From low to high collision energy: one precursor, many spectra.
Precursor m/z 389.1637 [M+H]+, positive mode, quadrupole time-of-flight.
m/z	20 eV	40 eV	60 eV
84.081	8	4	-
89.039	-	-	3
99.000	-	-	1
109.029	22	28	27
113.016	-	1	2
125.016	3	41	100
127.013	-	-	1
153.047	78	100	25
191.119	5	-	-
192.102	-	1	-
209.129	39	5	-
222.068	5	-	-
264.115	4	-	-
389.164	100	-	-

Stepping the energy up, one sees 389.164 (C21H26ClN2O3+) lose its lead to 125.016 (C7H6Cl+).
- Annotate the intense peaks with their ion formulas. 209.129 C11H17N2O2+, 153.047 C9H10Cl+, 125.016 C7H6Cl+, 109.029 C6H5O2+
- What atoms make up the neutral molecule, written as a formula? C21H25ClN2O3
- Structure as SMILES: Cc1occc1C(=O)NC1CCN(C(=O)C(C)(C)c2cccc(Cl)c2)CC1
